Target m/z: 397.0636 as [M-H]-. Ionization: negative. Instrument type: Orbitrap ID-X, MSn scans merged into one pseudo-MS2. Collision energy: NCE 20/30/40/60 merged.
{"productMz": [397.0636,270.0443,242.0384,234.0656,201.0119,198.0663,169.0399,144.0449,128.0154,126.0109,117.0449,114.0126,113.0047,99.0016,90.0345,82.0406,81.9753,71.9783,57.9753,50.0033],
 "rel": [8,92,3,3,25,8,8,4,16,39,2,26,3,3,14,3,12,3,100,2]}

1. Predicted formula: C18H15ClN6OS
2. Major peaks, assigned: 144.0449 C9H6NO-; 114.0126 C3H4N3S-
3. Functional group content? thioether; benzene ring; pyrimidine; aryl chloride
4. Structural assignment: Cc1nnc(SCc2nc3ccccc3c(=O)n2-c2ccccc2Cl)n1N
